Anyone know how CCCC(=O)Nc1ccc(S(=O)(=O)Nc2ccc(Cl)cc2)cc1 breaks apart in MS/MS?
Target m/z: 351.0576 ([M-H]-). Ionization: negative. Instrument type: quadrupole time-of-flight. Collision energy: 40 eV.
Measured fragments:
ions = [(107.037, 8), (118.030, 5), (125.004, 36), (126.012, 43), (134.025, 3), (161.085, 100), (177.080, 11), (180.069, 17), (216.046, 17), (280.009, 9), (287.097, 23), (351.059, 33)]
CCS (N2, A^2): 183.8
